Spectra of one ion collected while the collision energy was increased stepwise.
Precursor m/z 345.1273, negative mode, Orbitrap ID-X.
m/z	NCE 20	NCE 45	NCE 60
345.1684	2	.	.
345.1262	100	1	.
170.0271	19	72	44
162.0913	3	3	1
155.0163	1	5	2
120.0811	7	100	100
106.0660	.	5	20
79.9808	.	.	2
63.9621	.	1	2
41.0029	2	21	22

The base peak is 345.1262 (C18H21N2O3S-) when the collision energy is low and 120.0811 (C8H10N-) when it is high.
1. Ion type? [M-H]-
2. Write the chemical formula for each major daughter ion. 170.0271 C7H8NO2S-, 120.0811 C8H10N-, 106.0660 C7H8N-, 41.0029 C2HO-
3. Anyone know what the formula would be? C18H22N2O3S
4. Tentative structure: Cc1ccc(S(=O)(=O)NCCC(=O)Nc2c(C)cccc2C)cc1
